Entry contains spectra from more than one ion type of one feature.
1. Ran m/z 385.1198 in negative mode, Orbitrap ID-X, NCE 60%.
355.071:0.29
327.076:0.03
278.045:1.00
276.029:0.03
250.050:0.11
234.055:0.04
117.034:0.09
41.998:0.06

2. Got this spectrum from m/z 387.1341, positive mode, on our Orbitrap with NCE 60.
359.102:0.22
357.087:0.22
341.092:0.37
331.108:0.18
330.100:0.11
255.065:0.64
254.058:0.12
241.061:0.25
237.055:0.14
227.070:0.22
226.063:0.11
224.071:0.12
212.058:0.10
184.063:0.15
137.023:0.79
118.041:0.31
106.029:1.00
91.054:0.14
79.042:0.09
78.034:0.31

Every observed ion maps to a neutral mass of 386.1271 from 385.1198 as [M-H]-; 386.1268 from 387.1341 as [M+H]+.
FORMULA	C23H18N2O4
FRAGMENTS	from the [M+H]+ precursor, 359.102 C21H15N2O4+; 341.092 C21H13N2O3+; 118.041 C8H6O+; 106.029 C6H4NO+; 78.034 C5H4N+
CLASS	Flavonoids
SMILES	CCOc1ccccc1-c1cc(=O)c2ccc(NC(=O)c3ccncc3)cc2o1
